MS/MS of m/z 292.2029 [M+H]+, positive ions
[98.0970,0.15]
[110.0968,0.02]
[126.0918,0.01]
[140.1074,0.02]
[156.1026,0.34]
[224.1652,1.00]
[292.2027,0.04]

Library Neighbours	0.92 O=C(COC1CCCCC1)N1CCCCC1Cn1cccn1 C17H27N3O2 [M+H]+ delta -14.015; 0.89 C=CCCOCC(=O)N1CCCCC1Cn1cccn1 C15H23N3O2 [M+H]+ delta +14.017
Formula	C16H25N3O2
Precursor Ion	C16H26N3O2+
Smiles	O=C(COC1CCCC1)N1CCCCC1Cn1cccn1
Name	2-(cyclopentyloxy)-1-{2-[(1H-pyrazol-1-yl)methyl]piperidin-1-yl}ethan-1-one
Instrument	Bruker timsTOF Pro 2
Collision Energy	stepped 20/40/60 eV
